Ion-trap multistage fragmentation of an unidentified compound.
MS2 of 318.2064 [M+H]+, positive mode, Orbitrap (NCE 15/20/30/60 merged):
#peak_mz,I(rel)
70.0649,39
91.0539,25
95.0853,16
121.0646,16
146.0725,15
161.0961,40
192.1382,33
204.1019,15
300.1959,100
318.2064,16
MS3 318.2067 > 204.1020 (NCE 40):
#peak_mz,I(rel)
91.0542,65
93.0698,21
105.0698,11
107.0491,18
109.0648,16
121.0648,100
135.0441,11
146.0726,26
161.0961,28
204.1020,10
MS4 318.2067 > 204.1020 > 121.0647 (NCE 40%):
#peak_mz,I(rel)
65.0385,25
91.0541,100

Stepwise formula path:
C19H28NO3+ -(C7H14O)-> C12H14NO2+ -(C4H5NO)-> C8H9O+
1. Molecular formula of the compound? C19H27NO3
2. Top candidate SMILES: COc1ccccc1C1CCCN1C(=O)CC1(O)CCCCC1
